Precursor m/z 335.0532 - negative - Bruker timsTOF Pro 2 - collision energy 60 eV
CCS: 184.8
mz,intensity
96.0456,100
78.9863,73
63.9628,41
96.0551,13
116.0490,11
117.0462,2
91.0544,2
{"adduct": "[M-H]-", "neutral_mass": "336.0602", "precursor_ion": "C15H15N2O3S2-", "fragments": "96.0456 C5H6NO-; 78.9863 CH3O2S-; 63.9628 O2S-", "formula": "C15H16N2O3S2", "rdbe": "9", "groups": "amide, sulfone, benzene ring, thiazole", "name": "2-benzyl-N-(1,1-dioxo-1lambda6-thiolan-3-yl)-1,3-thiazole-5-carboxamide", "smiles": "O=C(NC1CCS(=O)(=O)C1)c1cnc(Cc2ccccc2)s1"}
